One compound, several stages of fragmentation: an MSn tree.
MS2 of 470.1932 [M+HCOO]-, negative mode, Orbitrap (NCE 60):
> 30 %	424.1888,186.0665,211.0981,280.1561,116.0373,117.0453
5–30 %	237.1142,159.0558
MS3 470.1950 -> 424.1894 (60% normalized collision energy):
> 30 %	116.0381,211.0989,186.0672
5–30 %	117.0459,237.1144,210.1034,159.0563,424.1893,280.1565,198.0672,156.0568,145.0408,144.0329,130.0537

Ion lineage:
C25H24N7O3- -(CH2O2)-> C24H22N7O-
Formula: C24H23N7O
Annotation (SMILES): O=C(c1ccc2nc[nH]c2c1)N1CCN(c2nc(-c3ccccn3)nc3c2CCC3)CC1
